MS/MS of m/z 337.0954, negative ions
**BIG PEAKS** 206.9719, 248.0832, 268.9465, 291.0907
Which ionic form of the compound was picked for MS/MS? [M+HCOO]-. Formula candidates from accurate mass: C13H13FN4O3 (+0.1 ppm), C11H15F3N4S (+0.8 ppm), C14H17N2O3P (-1.6 ppm), C7H19Cl2FN6O (-3.2 ppm), C16H12N4O2 (+4.0 ppm); 21 CHNOPSFCl formulas within 5 ppm. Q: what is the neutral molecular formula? C13H13FN4O3. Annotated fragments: 291.0907 C13H12FN4O3-; 248.0832 C12H11FN3O2-. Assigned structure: Cc1cc(NC(=O)CNc2ccc(F)c(C(N)=O)c2)no1. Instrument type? Orbitrap ID-X. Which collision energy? 20% (normalized).
